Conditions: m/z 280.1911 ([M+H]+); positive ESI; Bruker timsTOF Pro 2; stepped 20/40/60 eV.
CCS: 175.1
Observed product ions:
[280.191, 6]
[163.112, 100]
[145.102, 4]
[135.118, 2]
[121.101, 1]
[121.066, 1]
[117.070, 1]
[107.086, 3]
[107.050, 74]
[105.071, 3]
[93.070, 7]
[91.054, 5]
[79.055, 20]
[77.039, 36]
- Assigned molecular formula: C16H25NO3
- Any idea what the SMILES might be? O(CC(C)C)c1cccc(CNC(C(=O)O)C(C)C)c1
